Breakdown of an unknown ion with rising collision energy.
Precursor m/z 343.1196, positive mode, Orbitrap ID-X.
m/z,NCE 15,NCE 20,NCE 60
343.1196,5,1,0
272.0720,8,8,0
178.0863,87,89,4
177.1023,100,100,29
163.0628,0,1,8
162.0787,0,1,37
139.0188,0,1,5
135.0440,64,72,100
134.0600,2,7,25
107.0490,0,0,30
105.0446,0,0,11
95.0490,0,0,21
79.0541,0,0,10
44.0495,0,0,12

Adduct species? [M+H]+
What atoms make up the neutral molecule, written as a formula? C17H15FN4O3
Propose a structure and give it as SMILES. n1(CCNC(=O)c2ccccc2OC)nnc2ccc(F)cc2c1=O
